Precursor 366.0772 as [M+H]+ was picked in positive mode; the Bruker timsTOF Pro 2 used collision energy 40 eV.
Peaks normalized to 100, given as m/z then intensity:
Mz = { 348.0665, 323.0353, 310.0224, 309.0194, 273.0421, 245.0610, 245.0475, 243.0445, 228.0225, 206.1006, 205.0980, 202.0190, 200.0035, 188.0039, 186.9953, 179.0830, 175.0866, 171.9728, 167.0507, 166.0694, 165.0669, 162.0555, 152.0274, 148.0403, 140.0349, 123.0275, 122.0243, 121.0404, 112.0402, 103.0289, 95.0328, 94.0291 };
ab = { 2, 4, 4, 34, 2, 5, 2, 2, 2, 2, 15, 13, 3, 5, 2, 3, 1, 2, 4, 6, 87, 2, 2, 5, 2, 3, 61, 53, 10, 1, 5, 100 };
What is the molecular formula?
C17H17Cl2N3O2
Connectivity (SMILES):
CC1CN(c2cc(Cl)ccc2Cl)CCN1C(=O)c1cccc(=O)[nH]1
What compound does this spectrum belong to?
6-[4-(2,5-dichlorophenyl)-2-methylpiperazine-1-carbonyl]-1,2-dihydropyridin-2-one
